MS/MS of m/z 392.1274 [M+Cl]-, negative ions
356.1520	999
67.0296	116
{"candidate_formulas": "C12H25ClFN5O4 (+0.2 ppm), C21H19N5O (-2.7 ppm), C15H24ClN5O3 (+3.4 ppm), C15H24ClF4N3 (-4.2 ppm), C18H28FNOS2 (-4.6 ppm); 26 CHNOPSFCl formulas within 5 ppm", "formula": "C21H19N5O", "fragments": "356.1520 C21H18N5O-; 67.0296 C3H3N2-", "smiles": "O=C(Nc1ccc(Cn2ccnc2)cc1)c1cccc(Cn2ccnc2)c1", "instrument": "Orbitrap ID-X", "collision_energy": "NCE 20"}
